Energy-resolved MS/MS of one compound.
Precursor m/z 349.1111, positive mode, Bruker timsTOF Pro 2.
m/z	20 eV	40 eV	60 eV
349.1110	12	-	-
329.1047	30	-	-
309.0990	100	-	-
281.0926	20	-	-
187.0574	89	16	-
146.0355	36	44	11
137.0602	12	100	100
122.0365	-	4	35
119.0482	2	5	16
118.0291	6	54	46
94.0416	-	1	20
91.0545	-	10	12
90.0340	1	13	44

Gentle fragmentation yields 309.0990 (C16H13N4O3+) as the main ion, while stronger fragmentation makes 137.0602 (C8H9O2+) the main ion.
1. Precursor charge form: [M+H]+
2. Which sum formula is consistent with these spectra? C16H14F2N4O3
3. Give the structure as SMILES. COc1cc(CNC(=O)c2ccc3[nH]nnc3c2)ccc1OC(F)F
4. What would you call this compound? N-{[4-(difluoromethoxy)-3-methoxyphenyl]methyl}-1H-1,2,3-benzotriazole-5-carboxamide
